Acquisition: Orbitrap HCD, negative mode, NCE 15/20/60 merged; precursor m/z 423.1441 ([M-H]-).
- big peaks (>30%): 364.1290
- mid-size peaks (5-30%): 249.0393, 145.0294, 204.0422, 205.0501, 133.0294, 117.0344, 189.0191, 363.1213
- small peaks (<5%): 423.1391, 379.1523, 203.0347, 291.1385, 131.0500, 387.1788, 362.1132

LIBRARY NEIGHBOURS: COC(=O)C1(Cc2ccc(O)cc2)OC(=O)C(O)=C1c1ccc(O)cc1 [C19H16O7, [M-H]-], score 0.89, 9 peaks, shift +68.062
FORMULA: C24H24O7
RDBE: 13
CLASS: Lipids and lipid-like molecules > Fatty Acyls > Fatty acid esters
SMILES: COC(=O)C1(Cc2ccc(O)c(CC=C(C)C)c2)OC(=O)C(O)=C1c1ccc(O)cc1
NAME: butyrolactone i
